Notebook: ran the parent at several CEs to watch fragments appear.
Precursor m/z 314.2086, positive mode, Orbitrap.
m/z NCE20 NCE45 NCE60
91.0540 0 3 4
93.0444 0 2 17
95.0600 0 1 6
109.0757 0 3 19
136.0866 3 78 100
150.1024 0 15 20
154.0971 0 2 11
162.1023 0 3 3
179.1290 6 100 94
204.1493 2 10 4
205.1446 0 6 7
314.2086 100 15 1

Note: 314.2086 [C16H24N7+] is the top peak at low CE, replaced by 136.0866 [C7H10N3+] once the energy is high.
How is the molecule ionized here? [M+H]+
Major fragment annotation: 179.1290 C9H15N4+, 150.1024 C8H12N3+, 136.0866 C7H10N3+, 93.0444 C5H5N2+
Q: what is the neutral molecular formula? C16H23N7
Name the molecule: N,N,6-trimethyl-2-[4-(3-methylpyrazin-2-yl)piperazin-1-yl]pyrimidin-4-amine
Give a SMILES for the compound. c1cnc(C)c(N2CCN(c3nc(C)cc(N(C)C)n3)CC2)n1
